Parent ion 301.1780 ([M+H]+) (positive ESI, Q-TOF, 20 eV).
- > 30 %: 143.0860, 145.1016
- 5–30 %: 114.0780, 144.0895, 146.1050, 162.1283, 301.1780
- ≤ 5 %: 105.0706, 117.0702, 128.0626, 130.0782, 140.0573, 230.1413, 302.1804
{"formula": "C15H20N6O", "smiles": "Cc1ccc(CC2CN(C(=O)NCc3nnn(C)n3)C2)cc1"}
